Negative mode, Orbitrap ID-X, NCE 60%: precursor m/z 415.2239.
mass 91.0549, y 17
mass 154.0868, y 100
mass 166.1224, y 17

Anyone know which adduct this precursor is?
[M-H]-
Formula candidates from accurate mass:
C23H32N2O5 (+0.1 ppm), C17H38Cl2N4O3 (-2.2 ppm), C20H39ClF2O2S (-3.7 ppm); 43 CHNOPSFCl formulas within 5 ppm
Deduce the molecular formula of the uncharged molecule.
C23H32N2O5
State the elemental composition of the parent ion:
C23H31N2O5-
Annotate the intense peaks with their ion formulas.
154.0868 C8H12NO2-; 91.0549 C7H7-
Title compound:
Ramipril (Altace)
Annotated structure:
CCOC(=O)C(CCc1ccccc1)NC(C)C(=O)N1C(C(=O)O)CC2CCCC21
